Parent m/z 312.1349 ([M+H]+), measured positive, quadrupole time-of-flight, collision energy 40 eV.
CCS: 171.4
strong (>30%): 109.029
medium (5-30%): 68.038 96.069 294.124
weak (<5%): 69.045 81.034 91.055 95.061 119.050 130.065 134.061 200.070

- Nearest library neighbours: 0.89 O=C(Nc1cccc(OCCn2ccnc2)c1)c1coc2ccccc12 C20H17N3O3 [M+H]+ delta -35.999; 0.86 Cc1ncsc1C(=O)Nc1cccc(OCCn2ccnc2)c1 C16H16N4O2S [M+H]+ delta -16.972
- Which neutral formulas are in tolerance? C17H17N3O3 (+2.0 ppm), C9H22ClN7OS (-6.1 ppm), C12H17F4N3O2 (+6.2 ppm), C12H15F2N7O (-9.6 ppm); 37 CHNOPSFCl formulas within 10 ppm
- Formula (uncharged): C17H17N3O3
- Write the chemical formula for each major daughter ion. 294.124 C17H16N3O2+; 109.029 C6H5O2+; 96.069 C5H8N2+; 81.034 C5H5O+; 68.038 C3H4N2+
- Predicted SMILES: Cc1cc(C(=O)Nc2cccc(OCCn3ccnc3)c2)co1
